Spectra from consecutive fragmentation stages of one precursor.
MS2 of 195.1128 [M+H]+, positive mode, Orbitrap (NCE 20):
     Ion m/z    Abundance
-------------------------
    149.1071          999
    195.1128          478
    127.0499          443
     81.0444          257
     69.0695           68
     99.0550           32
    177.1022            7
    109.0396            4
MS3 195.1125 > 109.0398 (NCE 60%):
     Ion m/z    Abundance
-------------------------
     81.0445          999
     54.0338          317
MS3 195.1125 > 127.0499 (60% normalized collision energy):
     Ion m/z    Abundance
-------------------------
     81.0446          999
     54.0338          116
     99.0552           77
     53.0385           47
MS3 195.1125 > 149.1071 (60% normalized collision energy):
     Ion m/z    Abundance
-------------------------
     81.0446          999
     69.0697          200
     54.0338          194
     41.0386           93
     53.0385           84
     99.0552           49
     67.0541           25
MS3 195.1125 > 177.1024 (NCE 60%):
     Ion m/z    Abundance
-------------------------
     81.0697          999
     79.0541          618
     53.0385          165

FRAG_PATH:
C10H15N2O2+ -(C5H10O)-> C5H5N2O+
C10H15N2O2+ -(C5H8)-> C5H7N2O2+
C10H15N2O2+ -(CH2O2)-> C9H13N2+
C10H15N2O2+ -(H2O)-> C10H13N2O+
{"formula": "C10H14N2O2", "smiles": "C1(n2ccc(CC(=O)O)n2)CCCC1"}
